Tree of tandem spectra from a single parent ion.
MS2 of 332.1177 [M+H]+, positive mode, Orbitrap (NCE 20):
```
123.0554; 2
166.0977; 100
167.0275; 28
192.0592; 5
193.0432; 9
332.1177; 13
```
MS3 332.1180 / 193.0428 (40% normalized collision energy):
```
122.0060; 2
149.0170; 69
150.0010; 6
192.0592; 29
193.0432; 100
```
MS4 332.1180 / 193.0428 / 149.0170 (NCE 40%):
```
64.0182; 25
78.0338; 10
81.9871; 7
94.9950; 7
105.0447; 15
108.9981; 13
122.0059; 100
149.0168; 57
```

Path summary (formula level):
C15H18N5O2S+, minus C6H9N3O gives C9H9N2OS+, minus C2H4O gives C7H5N2S+
Best-fit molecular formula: C15H17N5O2S
2D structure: CCn1nccc1C(=O)NCCn1c(C)nc2sccc2c1=O
